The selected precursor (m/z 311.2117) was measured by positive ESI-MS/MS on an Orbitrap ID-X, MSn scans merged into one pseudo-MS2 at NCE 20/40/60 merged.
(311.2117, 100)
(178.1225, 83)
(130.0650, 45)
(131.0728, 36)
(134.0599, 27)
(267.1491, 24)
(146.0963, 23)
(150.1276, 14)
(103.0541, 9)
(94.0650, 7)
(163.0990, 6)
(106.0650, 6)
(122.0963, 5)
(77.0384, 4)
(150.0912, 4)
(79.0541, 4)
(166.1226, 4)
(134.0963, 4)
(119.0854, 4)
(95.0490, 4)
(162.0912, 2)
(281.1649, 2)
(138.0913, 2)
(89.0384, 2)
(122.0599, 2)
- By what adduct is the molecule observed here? [M+H]+
- Candidate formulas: C20H26N2O (-0.3 ppm), C15H26F4N2 (+3.9 ppm), C17H27FN2O2 (-4.0 ppm); 7 CHNOPSFCl formulas within 5 ppm
- Predicted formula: C20H26N2O
- Diagnostic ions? 77.0384 = phenyl
- Best-matching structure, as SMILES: CCN(CC)c1ccc(C=Nc2c(C)cc(C)cc2C)c(O)c1
